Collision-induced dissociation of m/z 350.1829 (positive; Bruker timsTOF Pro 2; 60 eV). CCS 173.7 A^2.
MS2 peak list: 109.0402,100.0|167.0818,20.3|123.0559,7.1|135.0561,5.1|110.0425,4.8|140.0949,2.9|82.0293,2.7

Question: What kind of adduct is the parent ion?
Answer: [M+H]+
Question: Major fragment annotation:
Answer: 167.0818 C8H11N2O2+; 135.0561 C7H7N2O+; 123.0559 C6H7N2O+; 109.0402 C5H5N2O+
Question: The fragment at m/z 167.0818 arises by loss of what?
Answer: C8H13N3O2
Question: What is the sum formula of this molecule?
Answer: C16H23N5O4
Question: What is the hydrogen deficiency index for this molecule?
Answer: 8
Question: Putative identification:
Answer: 1-(2-methoxyethyl)-3-methyl-N-[(3S,4S)-4-[(1-methyl-1H-pyrazol-4-yl)oxy]oxolan-3-yl]-1H-pyrazole-4-carboxamide
Question: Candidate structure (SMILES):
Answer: COCCn1cc(C(=O)NC2COCC2Oc2cnn(C)c2)c(C)n1
